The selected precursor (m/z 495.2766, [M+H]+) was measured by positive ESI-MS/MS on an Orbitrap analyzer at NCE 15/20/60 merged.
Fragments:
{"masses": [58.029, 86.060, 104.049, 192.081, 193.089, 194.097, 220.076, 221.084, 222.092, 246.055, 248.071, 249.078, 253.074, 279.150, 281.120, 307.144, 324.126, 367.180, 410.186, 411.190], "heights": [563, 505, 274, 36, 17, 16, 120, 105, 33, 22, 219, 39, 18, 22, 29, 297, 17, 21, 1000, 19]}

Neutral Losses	C5H11N (piperidine) to 410.186
Formula	C31H34N4O2
Smiles	CCN(C)C(=O)c1ccc2c(C(=Nc3ccc(CN4CCCCC4)cc3)c3ccccc3)c(O)[nH]c2c1
